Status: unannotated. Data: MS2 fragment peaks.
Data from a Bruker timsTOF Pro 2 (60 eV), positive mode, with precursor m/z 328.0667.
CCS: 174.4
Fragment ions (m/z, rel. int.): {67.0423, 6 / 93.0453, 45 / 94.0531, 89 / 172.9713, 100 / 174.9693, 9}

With [M+H]+ as the ion type, we get M = 328.0667 - 1.0073 = 327.0594.
The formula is C13H18BrN3O2 (+3.6 ppm, RDBE 6).
Peak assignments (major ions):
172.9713 C5H6BrN2+, loss of C8H13NO2
94.0531 C5H6N2+, loss of C8H13BrNO2
93.0453 C5H5N2+, loss of C8H14BrNO2
67.0423 C4H5N+, loss of C9H14BrN2O2
Pieces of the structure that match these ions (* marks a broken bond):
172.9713 *Nc1ccncc1Br
94.0531 *Nc1ccncc1*
93.0453 *Nc1ccncc1*
So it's CCC1(NC(=O)Nc2ccncc2Br)CCOCC1, which fits C13H18BrN3O2.
